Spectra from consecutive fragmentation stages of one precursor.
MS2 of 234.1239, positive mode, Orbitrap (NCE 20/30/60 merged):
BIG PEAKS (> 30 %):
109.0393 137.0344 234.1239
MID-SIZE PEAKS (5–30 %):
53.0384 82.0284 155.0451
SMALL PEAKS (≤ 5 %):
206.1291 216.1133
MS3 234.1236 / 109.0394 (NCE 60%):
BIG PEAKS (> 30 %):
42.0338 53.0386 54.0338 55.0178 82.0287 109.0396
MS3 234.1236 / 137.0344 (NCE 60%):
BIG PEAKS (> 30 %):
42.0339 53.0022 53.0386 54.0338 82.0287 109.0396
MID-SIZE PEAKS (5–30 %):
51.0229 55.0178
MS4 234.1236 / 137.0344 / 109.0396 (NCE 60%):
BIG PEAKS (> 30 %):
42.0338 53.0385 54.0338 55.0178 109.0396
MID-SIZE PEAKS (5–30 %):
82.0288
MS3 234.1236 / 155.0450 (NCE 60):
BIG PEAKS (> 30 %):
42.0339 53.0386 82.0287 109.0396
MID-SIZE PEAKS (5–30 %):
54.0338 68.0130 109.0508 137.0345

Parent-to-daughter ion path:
C12H16N3O2+, minus C7H11NO gives C5H5N2O+
C12H16N3O2+, minus C6H11N gives C6H5N2O2+, minus CO gives C5H5N2O+
What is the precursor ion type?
[M+H-H2O]+
Formula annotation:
C12H17N3O3
Proposed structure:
CC1CCN(C(=O)c2c(C(=O)O)cnn2C)CC1
